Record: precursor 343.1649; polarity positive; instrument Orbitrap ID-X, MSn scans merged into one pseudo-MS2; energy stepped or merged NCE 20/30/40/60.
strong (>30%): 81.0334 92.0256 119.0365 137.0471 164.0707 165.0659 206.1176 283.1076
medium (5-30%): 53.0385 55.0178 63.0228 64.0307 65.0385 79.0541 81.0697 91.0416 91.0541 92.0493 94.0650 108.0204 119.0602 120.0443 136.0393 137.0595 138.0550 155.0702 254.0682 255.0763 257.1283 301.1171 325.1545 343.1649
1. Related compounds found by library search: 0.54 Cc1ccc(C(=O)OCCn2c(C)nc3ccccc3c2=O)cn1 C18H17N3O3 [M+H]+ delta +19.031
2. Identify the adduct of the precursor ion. [M+H]+
3. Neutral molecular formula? C19H22N2O4
4. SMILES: CCOc1cc(C=NNc2ccccc2C(=O)O)ccc1OC(C)C
